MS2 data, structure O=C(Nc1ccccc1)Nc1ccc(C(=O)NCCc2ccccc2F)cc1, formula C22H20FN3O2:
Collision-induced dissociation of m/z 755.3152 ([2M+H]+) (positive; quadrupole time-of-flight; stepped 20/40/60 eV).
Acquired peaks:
(120.044,0.023) = C7H6NO+;(146.023,0.035) = C8H4NO2+;(213.103,0.025);(378.162,1.000) = C22H21FN3O2+
Collision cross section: 277.0
